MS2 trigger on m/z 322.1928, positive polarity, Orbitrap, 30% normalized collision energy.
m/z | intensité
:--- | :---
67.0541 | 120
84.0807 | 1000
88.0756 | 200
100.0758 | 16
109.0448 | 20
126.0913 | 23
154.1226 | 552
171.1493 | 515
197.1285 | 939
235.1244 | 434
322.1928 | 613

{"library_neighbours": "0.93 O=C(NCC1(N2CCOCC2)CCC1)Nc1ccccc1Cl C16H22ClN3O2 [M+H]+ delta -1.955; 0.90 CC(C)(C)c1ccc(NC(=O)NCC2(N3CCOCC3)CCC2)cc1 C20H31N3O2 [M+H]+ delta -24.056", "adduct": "[M+H]+", "neutral_mass": "321.1853", "candidate_formulas": "C17H24FN3O2 (+0.8 ppm), C10H24FN9S (-1.3 ppm), C14H25F2N3O3 (-2.7 ppm); 10 CHNOPSFCl formulas within 5 ppm", "formula": "C17H24FN3O2", "fragments": "235.1244 C13H16FN2O+, 197.1285 C10H17N2O2+, 171.1493 C9H19N2O+, 154.1226 C9H16NO+, 88.0756 C4H10NO+, 84.0807 C5H10N+, 67.0541 C5H7+", "neutral_losses": "C4H9NO (morpholine) to 235.1244", "smiles": "O=C(NCc1ccc(F)cc1)NCC1(N2CCOCC2)CCC1"}
